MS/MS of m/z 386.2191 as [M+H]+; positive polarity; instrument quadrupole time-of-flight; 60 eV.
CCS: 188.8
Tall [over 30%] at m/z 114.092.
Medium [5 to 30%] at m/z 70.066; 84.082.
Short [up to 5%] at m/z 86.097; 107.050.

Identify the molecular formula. C20H27N5O3
Resolved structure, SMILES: c1cccc2c1CN(C(=O)Nc1ccn(CCN3CCOCC3)n1)CC(C)O2
Name: 2-methyl-N-{1-[2-(morpholin-4-yl)ethyl]-1H-pyrazol-3-yl}-2,3,4,5-tetrahydro-1,4-benzoxazepine-4-carboxamide
